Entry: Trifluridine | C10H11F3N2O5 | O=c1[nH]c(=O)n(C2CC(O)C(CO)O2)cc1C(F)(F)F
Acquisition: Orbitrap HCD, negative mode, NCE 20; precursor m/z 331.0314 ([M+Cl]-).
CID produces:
- short (0-5%): 252.0478 [C9H9F3NO4-]
- tall (30-100%): 179.0065 [C8HF2N2O-] 295.0537 [C10H10F3N2O5-]
